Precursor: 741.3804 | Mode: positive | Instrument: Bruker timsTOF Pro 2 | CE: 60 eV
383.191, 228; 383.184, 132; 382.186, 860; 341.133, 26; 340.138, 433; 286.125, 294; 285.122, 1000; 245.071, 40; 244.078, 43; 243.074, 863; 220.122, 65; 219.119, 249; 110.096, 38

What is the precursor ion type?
[2M+Na]+
Neutral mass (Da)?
359.1957
Chemical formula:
C18H25N5O3
MS2 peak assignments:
382.186 C18H25N5NaO3+, 285.122 C14H18N2NaO3+, 243.074 C11H12N2NaO3+
Top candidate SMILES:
CC(C)Oc1ncccc1C(=O)N1CCCC(O)(Cc2nncn2C)C1
